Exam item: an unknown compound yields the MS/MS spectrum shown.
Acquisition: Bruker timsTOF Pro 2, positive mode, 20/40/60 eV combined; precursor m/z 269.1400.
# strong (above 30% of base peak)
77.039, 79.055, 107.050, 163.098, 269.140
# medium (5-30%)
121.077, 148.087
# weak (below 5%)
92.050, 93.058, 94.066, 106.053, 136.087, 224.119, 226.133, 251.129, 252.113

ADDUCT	[M+H-NH3]+
FORMULA	C15H19N5O
GROUPS	primary amine; aniline nitrogen; pyridine
SMILES	CN(C)c1ccc(-c2noc(C3CC(N)C4CC34)n2)nc1
